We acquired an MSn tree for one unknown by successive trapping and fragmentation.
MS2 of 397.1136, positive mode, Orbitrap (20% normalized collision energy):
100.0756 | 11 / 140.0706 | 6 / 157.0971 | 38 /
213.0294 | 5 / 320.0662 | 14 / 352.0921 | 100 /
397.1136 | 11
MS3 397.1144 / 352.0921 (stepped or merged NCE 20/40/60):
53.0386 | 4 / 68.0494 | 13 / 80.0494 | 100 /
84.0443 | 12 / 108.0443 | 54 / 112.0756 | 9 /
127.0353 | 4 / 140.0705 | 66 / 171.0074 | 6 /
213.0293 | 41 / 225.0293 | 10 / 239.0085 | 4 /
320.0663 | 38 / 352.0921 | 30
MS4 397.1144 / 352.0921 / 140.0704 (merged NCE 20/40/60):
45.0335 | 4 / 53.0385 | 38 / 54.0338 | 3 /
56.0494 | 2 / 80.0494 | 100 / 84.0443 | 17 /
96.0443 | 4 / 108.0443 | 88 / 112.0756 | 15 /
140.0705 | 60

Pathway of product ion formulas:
C17H19F2N4O3S+, minus CH3NO gives C16H16F2N3O2S+, minus C9H6F2N2S gives C7H10NO2+
{"adduct": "[M+H]+", "formula": "C17H18F2N4O3S", "smiles": "COC1CC(C(N)=O)N(CC(=O)Nc2nc(-c3ccc(F)c(F)c3)cs2)C1"}
